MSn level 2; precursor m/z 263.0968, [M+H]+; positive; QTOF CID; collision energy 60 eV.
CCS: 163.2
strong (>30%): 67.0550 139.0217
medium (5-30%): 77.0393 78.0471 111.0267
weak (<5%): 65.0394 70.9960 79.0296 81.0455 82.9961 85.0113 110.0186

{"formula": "C12H14N4OS", "smiles": "Cc1cc(C(=O)NCc2nccc(N)n2)sc1C"}
